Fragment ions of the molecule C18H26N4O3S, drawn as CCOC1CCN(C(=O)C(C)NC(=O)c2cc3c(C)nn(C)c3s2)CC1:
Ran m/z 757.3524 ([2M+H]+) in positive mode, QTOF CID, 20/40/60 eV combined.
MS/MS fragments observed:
379.1801 86 C18H27N4O3S+
179.0283 50 C8H7N2OS+
135.0914 5 C8H11N2+
130.1235 100 C7H16NO+
84.0830 9
CCS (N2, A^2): 278.9
